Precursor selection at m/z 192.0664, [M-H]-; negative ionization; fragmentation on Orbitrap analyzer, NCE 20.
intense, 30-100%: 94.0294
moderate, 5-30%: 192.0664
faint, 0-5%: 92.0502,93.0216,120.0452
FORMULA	C10H11NO3
FRAGMENTS	94.0294 C5H4NO-
SMILES	c1c(C(=O)O)ccnc1OC1CCC1
